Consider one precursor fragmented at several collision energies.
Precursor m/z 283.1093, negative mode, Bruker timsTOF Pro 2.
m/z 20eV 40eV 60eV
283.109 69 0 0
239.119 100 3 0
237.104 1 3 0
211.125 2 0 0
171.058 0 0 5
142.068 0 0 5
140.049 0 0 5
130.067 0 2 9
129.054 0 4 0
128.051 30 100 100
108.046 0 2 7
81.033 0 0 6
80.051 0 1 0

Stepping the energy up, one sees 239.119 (C15H15N2O-) lose its lead to 128.051 (C9H6N-).
1. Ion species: [M-H]-
2. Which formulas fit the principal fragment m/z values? 239.119 C15H15N2O-; 128.051 C9H6N-
3. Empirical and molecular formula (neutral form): C16H16N2O3
4. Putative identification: 1-(quinoline-6-amido)cyclopentane-1-carboxylic acid
5. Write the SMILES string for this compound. O=C(NC1(C(=O)O)CCCC1)c1ccc2ncccc2c1
